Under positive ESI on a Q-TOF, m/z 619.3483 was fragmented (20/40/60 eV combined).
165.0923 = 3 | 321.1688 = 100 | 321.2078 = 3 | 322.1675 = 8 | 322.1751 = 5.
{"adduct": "[2M+Na]+", "formula": "C17H22N4O", "fragments": "321.1688 C17H22N4NaO+"}
